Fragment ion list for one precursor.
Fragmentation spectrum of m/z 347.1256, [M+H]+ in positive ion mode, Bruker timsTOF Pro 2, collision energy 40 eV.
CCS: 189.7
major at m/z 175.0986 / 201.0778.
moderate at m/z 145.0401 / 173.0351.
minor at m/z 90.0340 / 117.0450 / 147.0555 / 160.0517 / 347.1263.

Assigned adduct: [M+H]+. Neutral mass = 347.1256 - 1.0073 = 346.1183 Da.
Taking C18H14N6O2 from the 89 candidates at 10 ppm (+1.4 ppm error, RDBE 15).
MS2 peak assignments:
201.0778 C10H9N4O+, loss of C8H6N2O
175.0986 C9H11N4+, loss of C9H4N2O2
173.0351 C9H5N2O2+, loss of C9H10N4
147.0555 C8H7N2O+, loss of C10H8N4O
145.0401 C8H5N2O+, loss of C10H10N4O
We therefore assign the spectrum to Cn1cnnc1-c1cccc(NC(=O)c2n[nH]c(=O)c3ccccc23)c1, a compound of formula C18H14N6O2.
